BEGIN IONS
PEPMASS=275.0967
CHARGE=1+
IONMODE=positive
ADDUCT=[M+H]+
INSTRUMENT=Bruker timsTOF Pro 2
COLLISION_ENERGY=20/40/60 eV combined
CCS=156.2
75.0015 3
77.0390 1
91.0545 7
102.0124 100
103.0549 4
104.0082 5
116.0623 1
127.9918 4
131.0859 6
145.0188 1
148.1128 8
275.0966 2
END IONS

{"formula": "C13H14N4OS", "smiles": "c1cccc(C2(CNC(=O)Nc3nncs3)CC2)c1"}
